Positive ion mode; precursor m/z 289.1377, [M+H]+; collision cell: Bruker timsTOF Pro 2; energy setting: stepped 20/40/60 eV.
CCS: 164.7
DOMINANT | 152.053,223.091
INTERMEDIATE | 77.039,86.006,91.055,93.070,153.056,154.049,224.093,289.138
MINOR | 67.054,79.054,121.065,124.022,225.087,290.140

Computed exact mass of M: 288.1296
Precursor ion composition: C16H21N2OS+
Based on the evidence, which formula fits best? C16H20N2OS
What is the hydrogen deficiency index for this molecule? 8
Assigned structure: O=C(NC1(c2nccs2)CCCC1)C1CC2C=CC1C2
